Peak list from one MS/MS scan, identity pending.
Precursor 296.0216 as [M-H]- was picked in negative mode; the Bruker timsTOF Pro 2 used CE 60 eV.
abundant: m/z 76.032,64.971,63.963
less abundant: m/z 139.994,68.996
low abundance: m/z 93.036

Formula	C10H10F3NO4S
Smiles	CN(CC(F)(F)F)S(=O)(=O)c1ccc(C(=O)O)cc1
